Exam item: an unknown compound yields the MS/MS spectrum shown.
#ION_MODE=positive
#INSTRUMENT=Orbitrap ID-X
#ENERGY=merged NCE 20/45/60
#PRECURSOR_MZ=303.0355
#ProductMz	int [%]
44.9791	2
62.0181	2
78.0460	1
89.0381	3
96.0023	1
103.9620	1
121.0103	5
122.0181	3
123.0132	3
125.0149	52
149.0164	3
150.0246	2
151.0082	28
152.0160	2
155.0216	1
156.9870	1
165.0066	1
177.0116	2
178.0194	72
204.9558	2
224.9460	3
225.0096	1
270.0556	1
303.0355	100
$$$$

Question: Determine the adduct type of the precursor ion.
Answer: [M+H]+
Question: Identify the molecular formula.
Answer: C15H11ClN2OS
Question: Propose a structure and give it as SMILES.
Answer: O=c1c2ccccc2[nH]c(=S)n1Cc1ccccc1Cl
